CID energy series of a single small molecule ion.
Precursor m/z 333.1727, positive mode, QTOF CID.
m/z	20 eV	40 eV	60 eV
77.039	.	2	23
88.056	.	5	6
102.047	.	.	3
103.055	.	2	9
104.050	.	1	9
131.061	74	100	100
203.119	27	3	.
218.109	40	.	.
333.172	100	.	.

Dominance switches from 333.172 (C17H22FN4O2+) to 131.061 (C5H8FN2O+) across the collision energy range.
Give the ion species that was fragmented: [M+H]+
Main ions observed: 218.109 C12H13FN3+, 203.119 C9H16FN2O2+, 131.061 C5H8FN2O+
So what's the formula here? C17H21FN4O2
Can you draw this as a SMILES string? O=C(C1CC(F)CN1Cc1ccc2cn[nH]c2c1)N1CCOCC1
What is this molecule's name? 6-{[(2S,4R)-4-fluoro-2-(morpholine-4-carbonyl)pyrrolidin-1-yl]methyl}-1H-indazole
